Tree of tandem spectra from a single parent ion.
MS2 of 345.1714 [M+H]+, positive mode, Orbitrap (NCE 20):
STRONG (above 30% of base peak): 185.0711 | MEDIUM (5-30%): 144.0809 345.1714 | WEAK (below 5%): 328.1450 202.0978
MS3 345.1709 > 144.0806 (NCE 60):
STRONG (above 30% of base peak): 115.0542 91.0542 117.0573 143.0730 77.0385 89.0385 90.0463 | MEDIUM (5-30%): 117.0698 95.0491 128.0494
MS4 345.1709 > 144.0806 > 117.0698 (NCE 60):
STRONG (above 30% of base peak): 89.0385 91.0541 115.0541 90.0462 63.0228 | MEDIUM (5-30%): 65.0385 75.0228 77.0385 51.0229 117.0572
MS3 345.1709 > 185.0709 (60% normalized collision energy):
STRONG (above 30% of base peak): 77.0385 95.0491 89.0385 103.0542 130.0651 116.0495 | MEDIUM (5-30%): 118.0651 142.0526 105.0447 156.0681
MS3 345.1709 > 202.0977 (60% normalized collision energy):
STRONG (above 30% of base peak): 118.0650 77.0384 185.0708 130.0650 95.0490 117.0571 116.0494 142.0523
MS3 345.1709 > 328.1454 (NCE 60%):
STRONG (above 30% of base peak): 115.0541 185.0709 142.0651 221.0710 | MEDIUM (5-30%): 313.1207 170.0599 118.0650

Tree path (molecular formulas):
C21H21N4O+ -(C11H11N3O)-> C10H10N+ -(CHN)-> C9H9+
C21H21N4O+ -(C10H12N2)-> C11H9N2O+
C21H21N4O+ -(C10H9N)-> C11H12N3O+
C21H21N4O+ -(H3N)-> C21H18N3O+
{"formula": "C21H20N4O", "smiles": "Cc1cnn(-c2ccccc2)c1C(=O)NCCc1c[nH]c2ccccc12"}
